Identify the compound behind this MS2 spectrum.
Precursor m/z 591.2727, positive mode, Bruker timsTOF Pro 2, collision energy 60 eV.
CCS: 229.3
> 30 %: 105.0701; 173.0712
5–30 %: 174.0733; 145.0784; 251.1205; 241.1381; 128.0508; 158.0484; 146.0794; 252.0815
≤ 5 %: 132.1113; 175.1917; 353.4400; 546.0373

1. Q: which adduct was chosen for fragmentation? [2M+H]+
2. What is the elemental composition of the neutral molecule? C17H17N3O2
3. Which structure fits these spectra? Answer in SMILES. Cc1ccc(Cc2noc(-c3noc4c3CCCC4)n2)cc1
